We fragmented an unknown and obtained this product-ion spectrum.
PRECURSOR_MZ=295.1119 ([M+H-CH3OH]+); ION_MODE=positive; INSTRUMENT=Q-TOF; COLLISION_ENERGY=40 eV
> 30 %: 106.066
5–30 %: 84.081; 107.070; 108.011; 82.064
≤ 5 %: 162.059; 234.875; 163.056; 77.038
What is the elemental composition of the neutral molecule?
C15H22N2O4S
Annotated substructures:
amide; methoxy; sulfonamide; benzene ring; piperidine
Structure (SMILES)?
COCc1ccc(NC(=O)C2CCN(S(C)(=O)=O)CC2)cc1
